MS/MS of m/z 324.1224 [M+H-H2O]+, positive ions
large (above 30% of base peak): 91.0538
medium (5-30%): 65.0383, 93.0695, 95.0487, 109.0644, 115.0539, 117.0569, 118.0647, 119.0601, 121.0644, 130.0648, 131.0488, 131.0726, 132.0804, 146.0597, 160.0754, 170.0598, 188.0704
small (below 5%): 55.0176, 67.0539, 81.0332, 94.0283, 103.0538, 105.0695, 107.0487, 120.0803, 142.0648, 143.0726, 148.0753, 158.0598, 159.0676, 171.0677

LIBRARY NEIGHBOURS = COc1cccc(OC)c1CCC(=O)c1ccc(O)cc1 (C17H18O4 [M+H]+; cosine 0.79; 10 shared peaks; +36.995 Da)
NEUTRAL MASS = 341.1263
CANDIDATE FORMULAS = C19H19NO5 (-1.9 ppm), C14H19F4NO4 (+2.0 ppm), C12H25ClN3O4P (-4.2 ppm); 30 CHNOPSFCl formulas within 5 ppm
FORMULA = C19H19NO5
PRECURSOR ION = C19H18NO4+
FRAGMENTS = 188.0704 C11H10NO2+, 121.0644 C8H9O+, 109.0644 C7H9O+, 93.0695 C7H9+, 91.0538 C7H7+
GROUPS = amide, alcohol, benzene ring, furan
SMILES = Cc1ccccc1OCC(=O)NCC(O)(c1ccoc1)c1ccco1
NAME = N-[2-(furan-2-yl)-2-(furan-3-yl)-2-hydroxyethyl]-2-(2-methylphenoxy)acetamide
INSTRUMENT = Orbitrap ID-X
COLLISION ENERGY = 60% (normalized)
